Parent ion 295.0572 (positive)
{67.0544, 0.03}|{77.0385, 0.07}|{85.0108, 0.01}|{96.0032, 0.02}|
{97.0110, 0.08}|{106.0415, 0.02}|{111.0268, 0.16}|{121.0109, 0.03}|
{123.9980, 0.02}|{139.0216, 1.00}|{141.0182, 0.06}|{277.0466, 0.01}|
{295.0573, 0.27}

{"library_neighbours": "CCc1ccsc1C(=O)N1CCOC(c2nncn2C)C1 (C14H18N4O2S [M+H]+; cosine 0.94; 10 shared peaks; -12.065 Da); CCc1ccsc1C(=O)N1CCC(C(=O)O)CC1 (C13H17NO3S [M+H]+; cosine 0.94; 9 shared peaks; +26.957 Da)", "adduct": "[M+H]+", "formula": "C13H14N2O2S2", "precursor_ion": "C13H15N2O2S2+", "fragments": "139.0216 C7H7OS+; 121.0109 C7H5S+; 111.0268 C6H7S+; 97.0110 C5H5S+", "smiles": "CCc1ccsc1C(=O)Nc1nc2c(s1)COCC2", "instrument": "Bruker timsTOF Pro 2", "collision_energy": "stepped 20/40/60 eV", "ccs": "168.5"}
